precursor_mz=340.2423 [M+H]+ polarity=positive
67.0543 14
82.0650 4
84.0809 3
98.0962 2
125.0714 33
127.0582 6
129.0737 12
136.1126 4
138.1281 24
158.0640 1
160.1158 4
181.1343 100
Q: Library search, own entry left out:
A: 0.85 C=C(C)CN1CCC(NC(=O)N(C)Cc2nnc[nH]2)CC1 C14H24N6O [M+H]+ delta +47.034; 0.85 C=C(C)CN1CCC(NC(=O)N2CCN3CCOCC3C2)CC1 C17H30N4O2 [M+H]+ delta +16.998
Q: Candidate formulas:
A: C18H33N3OS (+1.7 ppm), C15H31F2N3O3 (+4.9 ppm), C11H30FN9S (+6.3 ppm), C15H29N7O2 (-9.6 ppm); 15 CHNOPSFCl formulas within 10 ppm
Q: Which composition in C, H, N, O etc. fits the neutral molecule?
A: C18H33N3OS
Q: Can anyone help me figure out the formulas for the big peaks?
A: 181.1343 C10H17N2O+; 138.1281 C9H16N+; 125.0714 C6H9N2O+
Q: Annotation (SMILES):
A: C1(NC(=O)N(C)C2CCC(SCC)C2)CCN(CC(=C)C)CC1
Q: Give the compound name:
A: 3-[3-(ethylsulfanyl)cyclopentyl]-3-methyl-1-[1-(2-methylprop-2-en-1-yl)piperidin-4-yl]urea
Q: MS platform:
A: Bruker timsTOF Pro 2
Q: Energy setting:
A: 40 eV
Q: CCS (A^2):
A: 184.7
